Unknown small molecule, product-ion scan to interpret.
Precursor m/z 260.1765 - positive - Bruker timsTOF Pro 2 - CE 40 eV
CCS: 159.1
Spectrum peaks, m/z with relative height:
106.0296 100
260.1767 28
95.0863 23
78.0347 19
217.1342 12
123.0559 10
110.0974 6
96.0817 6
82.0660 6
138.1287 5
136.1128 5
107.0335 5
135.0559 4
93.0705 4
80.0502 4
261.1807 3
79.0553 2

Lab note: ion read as [M+H]+, so M = 260.1765 - 1.0073 = 259.1692 Da.
6 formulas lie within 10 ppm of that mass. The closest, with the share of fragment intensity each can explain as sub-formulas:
C12H22FN3O2 -1.5 ppm, 34%
C15H21N3O +2.9 ppm, 96%
C13H26NO2P -3.4 ppm, 29%
C8H18FN9 +8.9 ppm, 41%
C8H18FN9 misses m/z 106.0296; C15H21N3O gets it as C6H4NO+.
Formula C15H21N3O matches the most product ion signal (+2.9 ppm, 7 rings plus double bonds).
Fragments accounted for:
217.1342 C13H17N2O+, loss of C2H5N
123.0559 C6H7N2O+, loss of C9H15N
110.0974 C7H12N+, loss of C8H10N2O
106.0296 C6H4NO+, loss of C9H18N2
96.0817 C6H10N+, loss of C9H12N2O
95.0863 C7H11+, loss of C8H11N3O
78.0347 C5H4N+, loss of C10H18N2O
Which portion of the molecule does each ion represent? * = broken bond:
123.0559 *N(*)C(=O)c1ccncc1
110.0974 *CC1CN(C)CCC1*
106.0296 *C(=O)c1ccncc1
96.0817 *C1CCN(C)CC1*
Match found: C15H21N3O / CN1CCC2C(CCCN2C(=O)c2ccncc2)C1
